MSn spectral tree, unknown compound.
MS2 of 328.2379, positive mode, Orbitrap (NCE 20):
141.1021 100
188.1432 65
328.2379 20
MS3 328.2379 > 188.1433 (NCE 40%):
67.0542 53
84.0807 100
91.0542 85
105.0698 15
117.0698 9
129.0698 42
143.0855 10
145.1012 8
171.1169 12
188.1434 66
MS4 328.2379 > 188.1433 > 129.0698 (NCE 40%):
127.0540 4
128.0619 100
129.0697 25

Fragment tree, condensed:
C20H30N3O+ -(C7H12N2O)-> C13H18N+ -(C3H9N)-> C10H9+
Identify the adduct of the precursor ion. [M+H]+. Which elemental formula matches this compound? C20H29N3O. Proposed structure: CN1CCCC(NC(=O)N2C3CCC2CC(c2ccccc2)C3)C1.
